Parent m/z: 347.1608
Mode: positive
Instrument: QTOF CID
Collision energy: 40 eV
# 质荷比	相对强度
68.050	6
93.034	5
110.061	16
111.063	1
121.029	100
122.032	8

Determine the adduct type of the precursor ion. [M+H]+
Computed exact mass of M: 346.1529
Elemental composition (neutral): C18H22N2O5
What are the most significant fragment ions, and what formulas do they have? 121.029 C7H5O2+; 110.061 C6H8NO+; 93.034 C6H5O+; 68.050 C4H6N+
What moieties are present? ester; amide; methoxy; benzene ring
Suggested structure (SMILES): COC(=O)CCN(C)C(=O)c1ccc(OCc2c(C)noc2C)cc1
